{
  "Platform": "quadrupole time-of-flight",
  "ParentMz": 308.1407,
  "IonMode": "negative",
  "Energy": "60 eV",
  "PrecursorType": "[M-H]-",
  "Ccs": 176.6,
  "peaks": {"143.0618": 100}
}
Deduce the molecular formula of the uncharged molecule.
C18H19N3O2
Identify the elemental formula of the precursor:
C18H18N3O2-
Main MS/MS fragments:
143.0618 C9H7N2-
Enter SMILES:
O=C(CNC(=O)C1CC=CCC1)Nc1cccc2cccnc12
Compound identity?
2-[(cyclohex-3-en-1-yl)formamido]-N-(quinolin-8-yl)acetamide
